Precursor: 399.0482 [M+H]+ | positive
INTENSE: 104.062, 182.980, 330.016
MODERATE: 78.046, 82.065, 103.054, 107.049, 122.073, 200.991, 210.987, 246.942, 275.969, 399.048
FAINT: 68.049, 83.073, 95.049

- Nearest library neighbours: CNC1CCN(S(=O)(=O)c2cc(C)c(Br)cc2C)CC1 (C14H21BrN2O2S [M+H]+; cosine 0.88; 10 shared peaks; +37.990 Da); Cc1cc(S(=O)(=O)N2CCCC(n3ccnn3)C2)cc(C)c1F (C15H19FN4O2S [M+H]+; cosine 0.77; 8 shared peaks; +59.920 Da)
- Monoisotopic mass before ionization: 398.0412
- Deduce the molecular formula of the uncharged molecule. C15H19BrN4O2S
- Loss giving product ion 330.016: C2H3N3
- Please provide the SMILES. Cc1cc(Br)cc(C)c1S(=O)(=O)N1CCCC(n2cncn2)C1
- MS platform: Orbitrap ID-X, MSn scans merged into one pseudo-MS2
- Energy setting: merged NCE 20/30/40/60
